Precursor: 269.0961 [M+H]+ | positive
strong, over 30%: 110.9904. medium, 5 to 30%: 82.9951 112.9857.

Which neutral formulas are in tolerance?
C12H16N2O3S (+2.5 ppm), C9H14F6O2 (-3.6 ppm), C13H9FN6 (+5.8 ppm), C14H14F2O3 (-8.5 ppm); 28 CHNOPSFCl formulas within 10 ppm
Identify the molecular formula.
C12H16N2O3S
What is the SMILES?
CC(C(=O)O)N1CCN(C(=O)c2cccs2)CC1
Which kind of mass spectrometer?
Bruker timsTOF Pro 2
CE:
60 eV
Collision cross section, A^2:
161.1
